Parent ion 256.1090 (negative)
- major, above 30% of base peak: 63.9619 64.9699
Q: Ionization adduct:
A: [M-H]-
Q: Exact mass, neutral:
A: 257.1164
Q: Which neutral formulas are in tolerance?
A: C14H15N3O2 (-0.6 ppm), C11H19ClF3N (+1.8 ppm), C7H15N9S (-3.3 ppm), C9H18F3N3S (-4.2 ppm), C8H21Cl2N5 (-4.4 ppm); 8 CHNOPSFCl formulas within 5 ppm
Q: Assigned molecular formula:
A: C14H15N3O2
Q: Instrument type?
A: Orbitrap ID-X
Q: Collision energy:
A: NCE 60
